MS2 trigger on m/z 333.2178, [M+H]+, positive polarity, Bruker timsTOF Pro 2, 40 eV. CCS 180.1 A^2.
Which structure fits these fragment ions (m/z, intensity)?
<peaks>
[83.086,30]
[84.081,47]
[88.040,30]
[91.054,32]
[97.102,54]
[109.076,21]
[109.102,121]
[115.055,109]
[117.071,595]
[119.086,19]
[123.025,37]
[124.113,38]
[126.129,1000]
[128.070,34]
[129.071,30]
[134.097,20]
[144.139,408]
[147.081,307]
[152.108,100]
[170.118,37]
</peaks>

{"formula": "C19H28N2O3", "smiles": "CC1(C)CC(O)CCN(C(=O)NCc2cccc3c2CCOC3)C1"}
